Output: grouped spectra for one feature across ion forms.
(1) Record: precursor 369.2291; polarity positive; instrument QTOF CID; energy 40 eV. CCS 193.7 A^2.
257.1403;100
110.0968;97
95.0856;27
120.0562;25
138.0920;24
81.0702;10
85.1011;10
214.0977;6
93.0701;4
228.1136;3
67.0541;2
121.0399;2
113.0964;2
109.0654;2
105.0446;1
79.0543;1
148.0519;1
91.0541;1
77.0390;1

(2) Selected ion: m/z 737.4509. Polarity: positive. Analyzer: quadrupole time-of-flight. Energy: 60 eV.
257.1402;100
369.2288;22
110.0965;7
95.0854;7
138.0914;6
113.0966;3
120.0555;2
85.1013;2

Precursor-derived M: 368.2218 from 369.2291 as [M+H]+, 368.2218 from 737.4509 as [2M+H]+.
formula: C21H28N4O2
fragments: from the [2M+H]+ precursor, 369.2288 C21H29N4O2+, 257.1402 C14H17N4O+, 138.0914 C8H12NO+, 110.0965 C7H12N+, 95.0854 C7H11+
smiles: CC(C)C(C)CC(=O)N1CC2CCCC2(c2nc(-c3cccnc3)no2)C1
